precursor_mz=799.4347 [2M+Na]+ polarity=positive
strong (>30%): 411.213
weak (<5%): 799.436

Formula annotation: C19H28N6O3. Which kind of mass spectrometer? Bruker timsTOF Pro 2. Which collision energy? 20/40/60 eV combined. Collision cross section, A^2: 264.6.
